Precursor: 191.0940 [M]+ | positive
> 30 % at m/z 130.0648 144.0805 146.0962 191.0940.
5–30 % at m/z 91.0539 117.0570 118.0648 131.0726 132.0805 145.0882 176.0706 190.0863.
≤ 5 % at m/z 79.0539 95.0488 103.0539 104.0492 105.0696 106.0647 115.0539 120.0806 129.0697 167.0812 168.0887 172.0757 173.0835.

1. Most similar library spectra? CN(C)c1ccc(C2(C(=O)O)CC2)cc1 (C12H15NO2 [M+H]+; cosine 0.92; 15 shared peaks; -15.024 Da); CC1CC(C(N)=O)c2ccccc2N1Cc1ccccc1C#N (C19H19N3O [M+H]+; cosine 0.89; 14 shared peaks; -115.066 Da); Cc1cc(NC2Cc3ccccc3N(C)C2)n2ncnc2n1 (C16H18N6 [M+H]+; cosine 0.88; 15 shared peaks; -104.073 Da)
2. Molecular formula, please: C11H13NO2
3. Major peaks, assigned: 146.0962 C10H12N+; 144.0805 C10H10N+; 130.0648 C9H8N+
4. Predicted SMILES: CN1CC(C(=O)O)Cc2ccccc21
5. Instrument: Orbitrap ID-X
6. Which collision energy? NCE 20/30/60 merged
